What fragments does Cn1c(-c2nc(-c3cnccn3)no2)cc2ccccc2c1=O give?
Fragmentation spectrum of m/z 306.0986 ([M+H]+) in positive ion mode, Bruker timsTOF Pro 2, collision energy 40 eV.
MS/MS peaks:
89.0392 (57), 103.0550 (11), 116.0501 (3), 117.0339 (6), 128.0506 (2), 130.0661 (6), 131.0499 (55), 143.0370 (5), 158.0611 (100), 185.0725 (2)
Collision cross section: 171.3
